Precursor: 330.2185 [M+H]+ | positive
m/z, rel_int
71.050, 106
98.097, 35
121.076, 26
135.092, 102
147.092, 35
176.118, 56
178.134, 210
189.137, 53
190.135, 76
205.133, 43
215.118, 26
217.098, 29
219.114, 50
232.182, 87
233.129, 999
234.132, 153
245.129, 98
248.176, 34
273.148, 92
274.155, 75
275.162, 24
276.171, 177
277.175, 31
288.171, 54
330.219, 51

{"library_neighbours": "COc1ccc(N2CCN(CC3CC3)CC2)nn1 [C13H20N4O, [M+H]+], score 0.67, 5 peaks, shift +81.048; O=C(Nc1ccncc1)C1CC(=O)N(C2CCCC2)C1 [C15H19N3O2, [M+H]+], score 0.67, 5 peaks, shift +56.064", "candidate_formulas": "C16H28FN3O3 (-0.7 ppm), C19H27N3O2 (+2.7 ppm), C18H32ClNO2 (-2.8 ppm), C9H25F2N9O2 (+3.9 ppm); 19 CHNOPSFCl formulas within 10 ppm", "formula": "C19H27N3O2", "fragments": "276.171 C15H22N3O2+; 233.129 C13H17N2O2+; 178.134 C10H16N3+; 135.092 C8H11N2+; 71.050 C4H7O+", "smiles": "O=C(Nc1cccc(N2CCN(CC3CC3)CC2)c1)C1CCCO1", "instrument": "Bruker timsTOF Pro 2", "collision_energy": "40 eV", "ccs": "184.7"}
